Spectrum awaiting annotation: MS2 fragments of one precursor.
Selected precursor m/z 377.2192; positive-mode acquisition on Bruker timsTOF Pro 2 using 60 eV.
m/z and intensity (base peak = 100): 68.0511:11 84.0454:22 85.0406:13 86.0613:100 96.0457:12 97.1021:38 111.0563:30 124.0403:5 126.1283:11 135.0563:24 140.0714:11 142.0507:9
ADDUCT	[M+H]+
NEUTRAL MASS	376.2111
PRECURSOR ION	C19H29N4O4+
FORMULA	C19H28N4O4
RDBE	8
SMILES	Cc1nnc(C2CC(O)CN2C(=O)C2CC(=O)N(C3CCC(C)CC3)C2)o1
